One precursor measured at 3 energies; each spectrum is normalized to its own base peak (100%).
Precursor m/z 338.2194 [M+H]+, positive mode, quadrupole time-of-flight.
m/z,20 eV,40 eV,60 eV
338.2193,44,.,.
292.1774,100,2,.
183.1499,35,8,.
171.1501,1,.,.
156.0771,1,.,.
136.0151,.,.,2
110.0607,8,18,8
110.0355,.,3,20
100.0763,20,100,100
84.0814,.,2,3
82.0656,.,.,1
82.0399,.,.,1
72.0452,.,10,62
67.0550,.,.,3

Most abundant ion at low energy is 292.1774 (C14H22N5O2+); at high energy it is 100.0763 (C5H10NO+).
Which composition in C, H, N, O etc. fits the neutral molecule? C16H27N5O3. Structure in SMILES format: O=C(OCC)c1ncn(C2CCN(C(=O)N(CC)CC)CC2)c1N.
